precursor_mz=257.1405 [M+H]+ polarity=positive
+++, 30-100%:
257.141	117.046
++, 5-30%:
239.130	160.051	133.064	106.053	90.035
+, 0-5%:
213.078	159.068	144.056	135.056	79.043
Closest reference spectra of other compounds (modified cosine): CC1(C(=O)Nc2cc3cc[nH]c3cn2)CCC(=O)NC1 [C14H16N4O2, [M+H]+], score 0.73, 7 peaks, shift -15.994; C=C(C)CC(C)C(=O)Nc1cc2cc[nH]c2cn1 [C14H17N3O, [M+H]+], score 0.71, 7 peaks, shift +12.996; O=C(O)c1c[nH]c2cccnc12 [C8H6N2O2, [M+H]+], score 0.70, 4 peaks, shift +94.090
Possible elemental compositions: C14H16N4O (+3.2 ppm), C14H24S2 (+5.0 ppm), C9H22FN2O3P (-7.7 ppm), C9H16F4N4 (+8.3 ppm), C7H13FN10 (+9.2 ppm); 15 CHNOPSFCl formulas within 10 ppm
Which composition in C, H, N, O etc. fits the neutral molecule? C14H16N4O
Fragment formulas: 239.130 C14H15N4+; 160.051 C8H6N3O+; 117.046 C7H5N2+; 106.053 C6H6N2+; 90.035 C6H4N+
Loss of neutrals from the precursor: H2O (water) to 239.130
Report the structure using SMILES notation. CCC(C#N)(CC)C(=O)Nc1cc2cc[nH]c2cn1
Instrument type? Bruker timsTOF Pro 2
CE: 20/40/60 eV combined
Collision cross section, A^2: 163.4
